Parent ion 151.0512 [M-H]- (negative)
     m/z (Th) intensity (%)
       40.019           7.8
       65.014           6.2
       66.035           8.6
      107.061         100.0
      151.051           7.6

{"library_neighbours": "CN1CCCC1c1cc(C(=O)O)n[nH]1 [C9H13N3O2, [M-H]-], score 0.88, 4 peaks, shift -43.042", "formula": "C7H8N2O2", "neutral_losses": "CO2 (carbon dioxide) to 107.061", "smiles": "O=C(O)c1cc(C2CC2)[nH]n1", "instrument": "Orbitrap ID-X", "collision_energy": "NCE 20"}
